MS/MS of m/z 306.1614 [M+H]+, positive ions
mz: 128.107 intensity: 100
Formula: C16H20FN3O2
Precursor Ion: C16H21FN3O2+
Fragments: 128.107 C7H14NO+
Smiles: Cc1cc(-c2noc(C(C)N3CCOC(C)C3)n2)ccc1F
Instrument: Orbitrap ID-X
Collision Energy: NCE 15
